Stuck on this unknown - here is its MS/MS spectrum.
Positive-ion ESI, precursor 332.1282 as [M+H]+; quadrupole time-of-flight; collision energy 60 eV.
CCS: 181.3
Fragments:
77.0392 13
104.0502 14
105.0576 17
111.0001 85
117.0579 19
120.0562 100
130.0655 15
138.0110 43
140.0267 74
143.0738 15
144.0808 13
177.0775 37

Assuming [M+H]+, what neutral mass results? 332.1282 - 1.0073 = 331.1209 Da.
formula_candidates=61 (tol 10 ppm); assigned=C16H18ClN5O; error=+2.8 ppm; rdbe=10
Consistent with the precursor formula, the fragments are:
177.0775 C8H9N4O+, loss of C8H10ClN
143.0738 C10H9N+, loss of C6H10ClN4O
140.0267 C7H7ClN+, loss of C9H12N4O
138.0110 C7H5ClN+, loss of C9H14N4O
130.0655 C9H8N+, loss of C7H11ClN4O
120.0562 C6H6N3+, loss of C10H13ClN2O
117.0579 C8H7N+, loss of C8H12ClN4O
111.0001 C6H4Cl+, loss of C10H15N5O
105.0576 C7H7N+, loss of C9H12ClN4O
Structure: CNC(=O)c1ccc(NC2CCN(c3ccc(Cl)cc3)C2)nn1 (C16H18ClN5O).
